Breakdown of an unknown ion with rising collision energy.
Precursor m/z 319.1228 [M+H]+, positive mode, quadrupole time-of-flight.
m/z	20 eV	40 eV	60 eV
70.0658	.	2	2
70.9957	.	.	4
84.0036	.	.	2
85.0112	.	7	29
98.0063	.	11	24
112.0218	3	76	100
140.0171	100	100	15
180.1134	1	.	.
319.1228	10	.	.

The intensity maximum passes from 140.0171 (C6H6NOS+) at low energy to 112.0218 (C5H6NS+) at high energy.
{"formula": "C15H18N4O2S", "smiles": "O=C(CCc1cscn1)N1CCCC1c1noc(C2CC2)n1"}
